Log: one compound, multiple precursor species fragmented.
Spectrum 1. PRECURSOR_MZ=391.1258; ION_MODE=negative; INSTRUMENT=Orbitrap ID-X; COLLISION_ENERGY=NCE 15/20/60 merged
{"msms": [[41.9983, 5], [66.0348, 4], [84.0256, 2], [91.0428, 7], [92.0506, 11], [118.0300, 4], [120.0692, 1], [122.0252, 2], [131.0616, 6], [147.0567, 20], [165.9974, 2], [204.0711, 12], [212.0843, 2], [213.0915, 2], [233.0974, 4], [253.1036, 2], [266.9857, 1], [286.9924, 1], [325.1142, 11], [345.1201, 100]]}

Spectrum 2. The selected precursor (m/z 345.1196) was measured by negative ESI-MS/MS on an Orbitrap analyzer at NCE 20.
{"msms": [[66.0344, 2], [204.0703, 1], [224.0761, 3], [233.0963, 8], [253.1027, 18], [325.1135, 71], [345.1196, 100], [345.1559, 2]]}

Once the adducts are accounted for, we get 346.1276 from 391.1258 as [M+HCOO]-; 346.1269 from 345.1196 as [M-H]-.
From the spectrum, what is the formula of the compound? C14H20F2N4O2S. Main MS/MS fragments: from the [M+HCOO]- precursor, 345.1201 C14H19F2N4O2S-; 325.1142 C14H18FN4O2S-; 147.0567 C8H7N2O-; 131.0616 C8H7N2-; 92.0506 C6H6N-. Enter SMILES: c1(S(=O)(=NC)N(C)C)ccc(NC(=O)N2CCC(F)(F)C2)cc1.
